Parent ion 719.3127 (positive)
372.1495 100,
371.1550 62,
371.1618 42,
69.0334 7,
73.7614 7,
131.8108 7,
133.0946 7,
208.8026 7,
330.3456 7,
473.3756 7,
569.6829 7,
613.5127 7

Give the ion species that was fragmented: [2M+Na]+
Neutral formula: C17H24N4O2S
Write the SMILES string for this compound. CCn1nc(C)c(S(=O)(=O)N(C2CC2)C(C)c2ccccn2)c1C
Proposed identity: N-cyclopropyl-1-ethyl-3,5-dimethyl-N-[1-(pyridin-2-yl)ethyl]-1H-pyrazole-4-sulfonamide
Instrument: Bruker timsTOF Pro 2
Which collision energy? 20 eV
Collision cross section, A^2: 262.1
